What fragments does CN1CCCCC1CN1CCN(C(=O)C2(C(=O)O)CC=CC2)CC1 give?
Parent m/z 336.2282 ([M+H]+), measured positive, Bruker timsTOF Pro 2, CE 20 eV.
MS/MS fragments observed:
112.113 ... 42 [C7H14N+],
198.197 ... 100 [C11H24N3+],
292.239 ... 95 [C17H30N3O+],
336.229 ... 7 [C18H30N3O3+]
Collision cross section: 171.8
